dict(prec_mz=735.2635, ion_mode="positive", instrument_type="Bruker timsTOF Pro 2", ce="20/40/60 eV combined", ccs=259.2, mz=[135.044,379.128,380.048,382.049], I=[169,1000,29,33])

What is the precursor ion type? [2M+Na]+
What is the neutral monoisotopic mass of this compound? 356.1372
Ion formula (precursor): C38H40N4NaO10+
Which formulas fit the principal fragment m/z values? 135.044 C8H7O2+
m/z 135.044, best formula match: C8H7O2+
Notable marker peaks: 135.044 = methylenedioxybenzyl or methoxybenzoyl
Composition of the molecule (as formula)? C19H20N2O5
IHD? 11
Functional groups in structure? amide; methoxy; benzene ring
Translate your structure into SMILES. COc1cc(C(=O)NC2COc3ccccc3C2)ccc1OCC(N)=O
